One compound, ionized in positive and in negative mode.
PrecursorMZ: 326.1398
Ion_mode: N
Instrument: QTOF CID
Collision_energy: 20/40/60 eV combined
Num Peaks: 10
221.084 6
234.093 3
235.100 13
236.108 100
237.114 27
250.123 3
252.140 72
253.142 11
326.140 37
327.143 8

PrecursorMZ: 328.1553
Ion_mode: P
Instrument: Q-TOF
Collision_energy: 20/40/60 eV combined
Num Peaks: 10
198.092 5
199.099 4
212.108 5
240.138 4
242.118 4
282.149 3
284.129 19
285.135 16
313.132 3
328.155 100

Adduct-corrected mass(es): 327.1471 from 326.1398 as [M-H]-, 327.1480 from 328.1553 as [M+H]+.
Formula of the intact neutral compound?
C19H21NO4
What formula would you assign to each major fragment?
from the [M+H]+ precursor, 285.135 C17H19NO3+; 284.129 C17H18NO3+; 242.118 C15H16NO2+; 212.108 C14H14NO+; 198.092 C13H12NO+
What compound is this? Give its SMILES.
COc1cc(C)c(-c2cncc(C3OCCC3C(=O)O)c2)c(C)c1
